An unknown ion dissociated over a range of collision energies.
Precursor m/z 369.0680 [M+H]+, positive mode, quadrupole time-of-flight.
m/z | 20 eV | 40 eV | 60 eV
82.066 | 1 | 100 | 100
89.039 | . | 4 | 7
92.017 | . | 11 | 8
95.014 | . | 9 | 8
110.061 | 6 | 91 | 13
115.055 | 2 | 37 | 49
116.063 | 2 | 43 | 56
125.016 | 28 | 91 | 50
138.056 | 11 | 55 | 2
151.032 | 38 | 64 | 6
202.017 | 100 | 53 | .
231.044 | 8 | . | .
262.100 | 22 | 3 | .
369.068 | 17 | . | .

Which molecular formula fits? C16H17ClN2O4S. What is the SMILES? CN(C)S(=O)(=O)c1ccc(C(=O)NC2CC2c2ccc(Cl)cc2)o1.
